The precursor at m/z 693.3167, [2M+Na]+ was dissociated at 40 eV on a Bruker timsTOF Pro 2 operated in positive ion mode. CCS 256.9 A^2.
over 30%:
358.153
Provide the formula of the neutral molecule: C20H21N3O2. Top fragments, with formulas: 358.153 C20H21N3NaO2+.
